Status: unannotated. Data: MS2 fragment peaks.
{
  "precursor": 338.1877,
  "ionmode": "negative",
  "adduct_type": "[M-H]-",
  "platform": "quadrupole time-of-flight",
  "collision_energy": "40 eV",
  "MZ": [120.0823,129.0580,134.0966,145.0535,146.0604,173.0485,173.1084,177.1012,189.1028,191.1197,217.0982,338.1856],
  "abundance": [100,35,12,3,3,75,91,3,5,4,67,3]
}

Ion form [M-H]-; neutral M computed as 338.1877 + 1.0073 = 339.1950.
Elemental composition C20H25N3O2 (+0.9 ppm, RDBE 10), picked from 29 formulas within 10 ppm.
Fragment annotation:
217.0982 C12H13N2O2-, loss of C8H11N
191.1197 C11H15N2O-, loss of C9H9NO
189.1028 C11H13N2O-, loss of C9H11NO
177.1012 C10H13N2O-, loss of C10H11NO
173.1084 C11H13N2-, loss of C9H11NO2
173.0485 C10H7NO2-, loss of C10H17N2
134.0966 C9H12N-, loss of C11H12N2O2
129.0580 C9H7N-, loss of C11H17N2O2
120.0823 C8H10N-, loss of C12H14N2O2
Cleaved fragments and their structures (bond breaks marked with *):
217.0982 *C(=O)CNC(=O)c1ccc(CN(C)C)cc1
191.1197 *CNC(=O)c1ccc(CN(C)C)cc1
189.1028 *CNC(=O)c1ccc(CN(C)C)cc1
173.0485 *Cc1ccc(C(=O)NCC(*)=O)cc1
Which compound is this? 2-({4-[(dimethylamino)methyl]phenyl}formamido)-N-(2-ethylphenyl)acetamide, C20H25N3O2, SMILES CCc1ccccc1NC(=O)CNC(=O)c1ccc(CN(C)C)cc1.
